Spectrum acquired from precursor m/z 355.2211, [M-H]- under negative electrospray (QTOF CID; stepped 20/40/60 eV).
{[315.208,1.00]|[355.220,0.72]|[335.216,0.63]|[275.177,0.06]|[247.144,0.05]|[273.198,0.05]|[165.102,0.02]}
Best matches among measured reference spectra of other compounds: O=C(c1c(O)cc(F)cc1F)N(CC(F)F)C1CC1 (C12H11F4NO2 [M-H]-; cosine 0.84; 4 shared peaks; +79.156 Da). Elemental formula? C19H30F2N2O2. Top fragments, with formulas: 335.216 C19H28FN2O2-, 315.208 C19H27N2O2-, 275.177 C16H23N2O2-, 273.198 C17H25N2O-, 247.144 C14H19N2O2-. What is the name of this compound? N-{1-[1-(2-cyclobutylpropanoyl)piperidin-4-yl]cyclopropyl}-3,3-difluorobutanamide. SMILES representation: C(C(=O)NC1(C2CCN(C(=O)C(C)C3CCC3)CC2)CC1)C(C)(F)F.
